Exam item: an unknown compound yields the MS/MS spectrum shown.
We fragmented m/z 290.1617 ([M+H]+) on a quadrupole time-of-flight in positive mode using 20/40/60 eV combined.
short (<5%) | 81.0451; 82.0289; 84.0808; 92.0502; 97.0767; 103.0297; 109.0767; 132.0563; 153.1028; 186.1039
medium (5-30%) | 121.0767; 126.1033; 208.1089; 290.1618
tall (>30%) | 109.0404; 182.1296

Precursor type [M+H]+; M(neutral) = 290.1617 - 1.0073 = 289.1544 Da.
Against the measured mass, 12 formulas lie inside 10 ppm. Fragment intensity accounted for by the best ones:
C14H19N5O2 +1.9 ppm, 100%
C11H20FN5O3 -2.1 ppm, 96%
C12H24N3O3P -3.8 ppm, 96%
Final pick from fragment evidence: C14H19N5O2, at +1.9 ppm, RDBE 8.
Interpretation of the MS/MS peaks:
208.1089 C10H14N3O2+, loss of C4H6N2
182.1296 C9H16N3O+, loss of C5H4N2O
126.1033 C6H12N3+, loss of C8H8N2O2
121.0767 C7H9N2+, loss of C7H11N3O2
109.0404 C5H5N2O+, loss of C9H15N3O
82.0289 C4H4NO+, loss of C10H16N4O
Candidate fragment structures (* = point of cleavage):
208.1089 *C(=O)N1CCCC(c2noc(CC)n2)C1
182.1296 *N1CCCC(c2noc(CC)n2)C1
109.0404 *C(=O)c1cn[nH]c1C
On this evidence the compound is 3-(5-ethyl-1,2,4-oxadiazol-3-yl)-1-(5-methyl-1H-pyrazole-4-carbonyl)piperidine (C14H19N5O2), SMILES CCc1nc(C2CCCN(C(=O)c3cn[nH]c3C)C2)no1.
